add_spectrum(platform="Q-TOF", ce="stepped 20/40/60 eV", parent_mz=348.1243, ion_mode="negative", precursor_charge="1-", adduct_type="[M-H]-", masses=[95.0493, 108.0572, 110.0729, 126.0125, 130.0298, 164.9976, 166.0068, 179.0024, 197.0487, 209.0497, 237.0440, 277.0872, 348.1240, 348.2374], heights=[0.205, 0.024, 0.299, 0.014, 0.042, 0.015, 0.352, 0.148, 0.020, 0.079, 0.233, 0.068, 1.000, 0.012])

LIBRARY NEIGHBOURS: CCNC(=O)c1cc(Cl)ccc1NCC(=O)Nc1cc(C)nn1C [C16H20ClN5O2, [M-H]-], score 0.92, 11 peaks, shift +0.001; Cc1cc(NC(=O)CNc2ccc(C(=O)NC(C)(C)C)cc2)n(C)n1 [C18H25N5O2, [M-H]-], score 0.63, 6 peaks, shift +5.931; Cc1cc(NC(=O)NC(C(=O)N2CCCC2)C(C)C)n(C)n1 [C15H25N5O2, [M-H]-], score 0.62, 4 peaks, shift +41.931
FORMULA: C16H20ClN5O2
NAME: 4-chloro-2-({[(1,3-dimethyl-1H-pyrazol-5-yl)carbamoyl]methyl}amino)-N-ethylbenzamide
SMILES: c1cc(Cl)cc(NCC(=O)Nc2cc(C)nn2C)c1C(=O)NCC
